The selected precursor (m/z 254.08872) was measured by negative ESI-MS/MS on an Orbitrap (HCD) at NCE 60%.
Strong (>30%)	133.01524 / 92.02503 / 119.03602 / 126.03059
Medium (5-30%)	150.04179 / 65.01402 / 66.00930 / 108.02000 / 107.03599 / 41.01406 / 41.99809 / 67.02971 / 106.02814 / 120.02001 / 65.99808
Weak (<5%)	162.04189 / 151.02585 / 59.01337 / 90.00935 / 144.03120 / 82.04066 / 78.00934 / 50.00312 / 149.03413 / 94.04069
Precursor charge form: [M-H]-. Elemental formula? C9H13N5O4. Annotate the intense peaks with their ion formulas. 150.04179 C5H4N5O-, 133.01524 C5HN4O-, 119.03602 C5H3N4-, 107.03599 C4H3N4-, 41.99809 CNO-. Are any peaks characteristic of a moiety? 41.99809 = cyanate. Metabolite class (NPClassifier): Alkaloids; Pseudoalkaloids; pteridine alkaloids. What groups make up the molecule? alcohol; imidazole; pyrimidine. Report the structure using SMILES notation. Nc1nc(=O)c2ncn(COC(CO)CO)c2[nH]1. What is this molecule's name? Ganciclovir. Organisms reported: Homo sapiens, Acremonium persicinum.
